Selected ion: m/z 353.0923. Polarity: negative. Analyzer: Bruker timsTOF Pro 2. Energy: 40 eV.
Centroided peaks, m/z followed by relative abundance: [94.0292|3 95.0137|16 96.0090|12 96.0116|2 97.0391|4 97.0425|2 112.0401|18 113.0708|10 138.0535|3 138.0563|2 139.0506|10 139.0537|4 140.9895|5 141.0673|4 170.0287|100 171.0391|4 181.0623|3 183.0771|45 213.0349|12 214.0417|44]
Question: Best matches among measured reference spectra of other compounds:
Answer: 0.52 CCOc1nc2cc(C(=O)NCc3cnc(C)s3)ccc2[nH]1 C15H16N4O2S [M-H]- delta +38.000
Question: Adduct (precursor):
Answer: [M-H]-
Question: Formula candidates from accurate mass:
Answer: C9H16ClF5N6O (+0.4 ppm), C14H18N4O5S (-0.6 ppm), C15H19FN4OS2 (+3.2 ppm), C16H19ClN2O5 (+3.7 ppm), C19H24Cl2S (+5.6 ppm); 111 CHNOPSFCl formulas within 10 ppm
Question: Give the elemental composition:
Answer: C14H18N4O5S
Question: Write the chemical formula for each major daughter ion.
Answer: 183.0771 C8H11N2O3-; 170.0287 C7H8NO2S-; 112.0401 C5H6NO2-
Question: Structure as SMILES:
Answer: CCN(C(=O)CSCC(=O)Nc1cc(C)on1)C1CC(=O)NC1=O
